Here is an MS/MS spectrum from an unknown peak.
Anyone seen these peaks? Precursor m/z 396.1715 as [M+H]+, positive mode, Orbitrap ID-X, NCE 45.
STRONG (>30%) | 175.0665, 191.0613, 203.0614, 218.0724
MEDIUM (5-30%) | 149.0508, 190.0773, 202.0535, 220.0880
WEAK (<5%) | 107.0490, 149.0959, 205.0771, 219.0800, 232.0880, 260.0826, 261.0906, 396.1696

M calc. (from [M+H]+): 396.1715 - 1.0073 = 395.1642 Da
Elemental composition C22H22FN3O3 (-0.7 ppm, RDBE 13), picked from 49 formulas within 5 ppm.
Interpretation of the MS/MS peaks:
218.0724 C11H9FN3O+, loss of C11H14O2
203.0614 C11H8FN2O+, loss of C11H15NO2
191.0613 C10H8FN2O+, loss of C12H15NO2
175.0665 C10H8FN2+, loss of C12H15NO3
149.0508 C8H6FN2+, loss of C14H17NO3
Cleaved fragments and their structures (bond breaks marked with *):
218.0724 *N1CCc2nc3ccc(F)cn3c(=O)c2C1
203.0614 *CCc1nc2ccc(F)cn2c(=O)c1C*
Verdict: CC(C)c1ccc(OCC(=O)N2CCc3nc4ccc(F)cn4c(=O)c3C2)cc1 (formula C22H22FN3O3).
